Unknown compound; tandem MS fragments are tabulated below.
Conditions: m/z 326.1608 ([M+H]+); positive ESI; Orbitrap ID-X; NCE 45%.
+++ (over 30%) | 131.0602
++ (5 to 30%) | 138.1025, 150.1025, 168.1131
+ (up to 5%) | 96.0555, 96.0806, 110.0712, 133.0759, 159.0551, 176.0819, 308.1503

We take [M+H]+, so the intact neutral weighs 326.1608 - 1.0073 = 325.1535 Da.
There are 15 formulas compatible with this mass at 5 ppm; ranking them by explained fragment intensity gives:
C17H19N5O2 -1.1 ppm, 100%
C14H20FN5O3 -4.6 ppm, 100%
C12H20ClN9 +1.6 ppm, 86%
Equal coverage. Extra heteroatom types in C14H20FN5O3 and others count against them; C17H19N5O2 stands (-1.1 ppm, RDBE 11).
What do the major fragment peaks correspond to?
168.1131 C8H14N3O+, loss of C9H6N2O
159.0551 C9H7N2O+, loss of C8H13N3O
150.1025 C8H12N3+, loss of C9H8N2O2
138.1025 C7H12N3+, loss of C10H8N2O2
131.0602 C8H7N2+, loss of C9H13N3O2
Fragment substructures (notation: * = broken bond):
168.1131 *Nc1cc(C2CCOCC2)[nH]n1
159.0551 *C(=O)Cc1ccc2cn[nH]c2c1
131.0602 *Cc1ccc2cn[nH]c2c1
The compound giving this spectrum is 2-(1H-indazol-6-yl)-N-[5-(oxan-4-yl)-1H-pyrazol-3-yl]acetamide, C17H19N5O2, SMILES O=C(Cc1ccc2cn[nH]c2c1)Nc1cc(C2CCOCC2)[nH]n1.
